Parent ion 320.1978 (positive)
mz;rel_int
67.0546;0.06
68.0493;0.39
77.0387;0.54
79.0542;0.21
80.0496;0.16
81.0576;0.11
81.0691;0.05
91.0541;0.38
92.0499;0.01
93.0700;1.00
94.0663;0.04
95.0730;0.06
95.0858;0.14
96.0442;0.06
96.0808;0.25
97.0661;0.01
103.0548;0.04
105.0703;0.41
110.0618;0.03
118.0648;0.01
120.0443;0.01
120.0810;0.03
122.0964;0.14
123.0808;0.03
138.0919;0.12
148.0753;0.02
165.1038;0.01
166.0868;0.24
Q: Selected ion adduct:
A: [M+H]+
Q: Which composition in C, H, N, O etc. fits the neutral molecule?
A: C17H25N3O3
Q: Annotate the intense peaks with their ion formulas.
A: 105.0703 C8H9+; 93.0700 C7H9+; 91.0541 C7H7+; 77.0387 C6H5+; 68.0493 C4H6N+
Q: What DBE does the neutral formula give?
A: 7
Q: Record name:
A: N-[1-(3,5-dimethyl-1,2-oxazol-4-yl)propyl]-2-hydroxy-4-azatricyclo[4.2.1.0,3,7]nonane-4-carboxamide
Q: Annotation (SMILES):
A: CCC(NC(=O)N1CC2CC3CC2C1C3O)c1c(C)noc1C
Q: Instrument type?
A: Bruker timsTOF Pro 2
Q: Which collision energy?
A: 60 eV
Q: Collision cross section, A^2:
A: 174.4
